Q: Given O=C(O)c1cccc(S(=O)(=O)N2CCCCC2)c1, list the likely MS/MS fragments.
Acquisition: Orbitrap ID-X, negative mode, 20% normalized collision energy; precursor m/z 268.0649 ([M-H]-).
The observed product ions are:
  m/z: 63.9622 | I: 3 O2S-
  m/z: 64.9697 | I: 17 HO2S-
  m/z: 141.0009 | I: 58 C6H5O2S-
  m/z: 148.0431 | I: 100 C5H10NO2S-
  m/z: 224.0742 | I: 59 C11H14NO2S-
  m/z: 268.0639 | I: 100 C12H14NO4S-
